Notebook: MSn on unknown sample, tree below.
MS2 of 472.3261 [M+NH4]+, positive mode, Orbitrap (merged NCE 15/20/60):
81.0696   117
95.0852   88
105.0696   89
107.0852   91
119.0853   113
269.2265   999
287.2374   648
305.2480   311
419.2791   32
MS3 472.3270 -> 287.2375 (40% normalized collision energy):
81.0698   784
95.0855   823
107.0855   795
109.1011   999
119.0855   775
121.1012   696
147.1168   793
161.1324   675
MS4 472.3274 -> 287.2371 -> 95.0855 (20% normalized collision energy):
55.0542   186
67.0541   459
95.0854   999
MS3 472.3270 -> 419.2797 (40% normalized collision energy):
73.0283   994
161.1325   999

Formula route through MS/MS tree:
C25H46NO7+ -(C5H15NO6)-> C20H31O+ -(C13H20O)-> C7H11+
C25H46NO7+ -(H7NO2)-> C25H39O5+
Neutral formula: C25H42O7
Likely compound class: Prenol lipids / Diterpenoids
Can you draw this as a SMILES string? C=C1C(OC2OCC(O)C(O)C2O)CC2C(C)(C)C(O)CCC2(C)C1CCC(C)=CCO
